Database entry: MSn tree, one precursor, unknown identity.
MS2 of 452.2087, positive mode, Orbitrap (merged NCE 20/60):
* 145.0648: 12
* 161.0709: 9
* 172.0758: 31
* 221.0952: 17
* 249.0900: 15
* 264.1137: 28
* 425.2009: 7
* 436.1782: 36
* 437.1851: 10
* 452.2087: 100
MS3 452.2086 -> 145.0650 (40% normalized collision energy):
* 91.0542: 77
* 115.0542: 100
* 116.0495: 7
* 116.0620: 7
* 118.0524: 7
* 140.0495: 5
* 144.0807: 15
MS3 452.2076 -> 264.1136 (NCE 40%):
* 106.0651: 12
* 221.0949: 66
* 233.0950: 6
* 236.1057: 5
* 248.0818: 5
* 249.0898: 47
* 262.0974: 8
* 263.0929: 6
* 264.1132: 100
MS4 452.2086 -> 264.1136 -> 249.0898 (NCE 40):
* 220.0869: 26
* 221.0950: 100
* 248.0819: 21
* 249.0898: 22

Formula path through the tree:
C27H26N5O2+ -(C17H17N5O)-> C10H9O+
C27H26N5O2+ -(C11H12N2O)-> C16H14N3O+ -(CH3)-> C15H11N3O+
Give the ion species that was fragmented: [M+H]+. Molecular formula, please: C27H25N5O2. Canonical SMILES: COc1ccc2c(Nc3cc(NC(=O)c4cccc(C(C)(C)C#N)c4)ccc3C)ncnc2c1.
